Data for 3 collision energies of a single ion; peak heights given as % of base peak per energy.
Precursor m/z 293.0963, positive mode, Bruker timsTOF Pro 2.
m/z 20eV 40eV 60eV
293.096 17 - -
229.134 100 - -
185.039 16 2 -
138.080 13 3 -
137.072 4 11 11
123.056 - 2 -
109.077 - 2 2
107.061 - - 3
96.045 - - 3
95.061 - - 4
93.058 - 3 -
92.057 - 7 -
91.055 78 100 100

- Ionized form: [M+H]+
- Top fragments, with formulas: 185.039 C7H9N2O2S+, 138.080 C7H10N2O+, 137.072 C7H9N2O+, 91.055 C7H7+
- Anyone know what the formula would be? C14H16N2O3S
- Output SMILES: C(c1ccccc1)S(=O)(=O)Nc1nc(C)ccc1OC
